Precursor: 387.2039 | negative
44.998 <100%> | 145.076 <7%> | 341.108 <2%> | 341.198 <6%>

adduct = [M+HCOO]-
neutral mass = 342.2056
candidate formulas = C19H26N4O2 (+0.4 ppm), C11H28ClFN8O (-0.5 ppm), C19H34OS2 (+1.7 ppm), C16H30ClF3N2 (+2.2 ppm); 20 CHNOPSFCl formulas within 5 ppm
formula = C19H26N4O2
fragments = 341.198 C19H25N4O2-, 145.076 C9H9N2-
rdbe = 9
smiles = CCc1nc2ccccc2n1C1CCN(C(=O)C(C)NC(C)=O)CC1
instrument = Orbitrap ID-X
collision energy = NCE 15/20/60 merged
